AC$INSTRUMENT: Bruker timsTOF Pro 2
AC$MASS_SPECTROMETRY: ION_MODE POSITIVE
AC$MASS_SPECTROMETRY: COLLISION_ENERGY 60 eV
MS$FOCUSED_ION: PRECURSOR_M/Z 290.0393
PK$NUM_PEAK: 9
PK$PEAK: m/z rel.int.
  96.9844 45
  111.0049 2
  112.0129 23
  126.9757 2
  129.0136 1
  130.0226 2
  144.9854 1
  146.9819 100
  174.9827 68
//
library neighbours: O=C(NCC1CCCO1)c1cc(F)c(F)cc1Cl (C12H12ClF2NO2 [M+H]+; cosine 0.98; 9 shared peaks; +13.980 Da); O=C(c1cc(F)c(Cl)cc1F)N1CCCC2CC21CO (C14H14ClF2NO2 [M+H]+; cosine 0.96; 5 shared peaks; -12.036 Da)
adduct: [M+H]+
formula: C12H10ClF2NO3
precursor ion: C12H11ClF2NO3+
smiles: O=C(O)C1CCN(C(=O)c2cc(F)c(F)cc2Cl)C1
